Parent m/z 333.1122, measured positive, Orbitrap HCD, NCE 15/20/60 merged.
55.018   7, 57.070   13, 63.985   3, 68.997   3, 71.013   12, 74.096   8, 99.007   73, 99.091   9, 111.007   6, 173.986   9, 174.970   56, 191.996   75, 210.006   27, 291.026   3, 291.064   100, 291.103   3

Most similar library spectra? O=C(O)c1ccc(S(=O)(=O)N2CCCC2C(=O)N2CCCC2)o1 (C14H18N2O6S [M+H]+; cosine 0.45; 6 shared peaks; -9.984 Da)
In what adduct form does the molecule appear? [M+H]+
Anyone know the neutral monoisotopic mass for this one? 332.1042
Formula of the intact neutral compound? C13H20N2O6S
Formula, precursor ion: C13H21N2O6S+
Q: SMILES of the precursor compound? CCCCNC(=O)NS(=O)(=O)c1ccc(C(=O)OC(C)C)o1
